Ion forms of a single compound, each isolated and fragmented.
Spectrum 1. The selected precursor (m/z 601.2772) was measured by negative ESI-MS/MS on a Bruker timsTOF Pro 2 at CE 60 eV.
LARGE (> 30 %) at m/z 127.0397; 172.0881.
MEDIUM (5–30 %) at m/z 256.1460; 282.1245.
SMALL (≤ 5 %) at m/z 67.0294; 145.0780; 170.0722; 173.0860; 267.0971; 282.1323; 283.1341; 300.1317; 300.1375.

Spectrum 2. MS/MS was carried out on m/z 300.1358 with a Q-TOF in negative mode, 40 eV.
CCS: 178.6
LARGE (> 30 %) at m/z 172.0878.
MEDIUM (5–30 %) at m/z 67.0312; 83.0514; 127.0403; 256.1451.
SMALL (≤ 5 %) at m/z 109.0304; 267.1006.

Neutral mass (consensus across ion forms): 301.1422 from 601.2772 as [2M-H]-, 301.1431 from 300.1358 as [M-H]-
- What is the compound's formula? C16H19N3O3
- Annotated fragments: from the [2M-H]- precursor, 282.1245 C16H16N3O2-; 256.1460 C15H18N3O-; 172.0881 C10H10N3-; 127.0397 C6H7O3-
- Report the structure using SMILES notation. CC(C)(CC(=O)Nc1cccc(Cn2cccn2)c1)C(=O)O
